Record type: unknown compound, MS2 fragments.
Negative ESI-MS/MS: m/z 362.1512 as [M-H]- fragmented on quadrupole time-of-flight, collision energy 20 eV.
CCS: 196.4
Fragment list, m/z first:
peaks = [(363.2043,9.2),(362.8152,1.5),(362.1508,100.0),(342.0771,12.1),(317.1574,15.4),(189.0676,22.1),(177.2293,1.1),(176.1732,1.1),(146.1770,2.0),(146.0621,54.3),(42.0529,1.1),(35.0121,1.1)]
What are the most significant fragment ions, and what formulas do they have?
317.1574 C20H19N3O-; 189.0676 C10H9N2O2-; 146.0621 C9H8NO-
Give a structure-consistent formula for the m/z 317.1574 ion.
C20H19N3O-
What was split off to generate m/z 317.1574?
CHO2
What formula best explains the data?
C21H21N3O3
Can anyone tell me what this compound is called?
2-oxo-N-[1-(2-oxo-1,2,3,4-tetrahydroquinolin-6-yl)ethyl]-1,2,3,4-tetrahydroquinoline-4-carboxamide
Putative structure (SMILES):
CC(NC(=O)C1CC(=O)Nc2ccccc21)c1ccc2c(c1)CCC(=O)N2
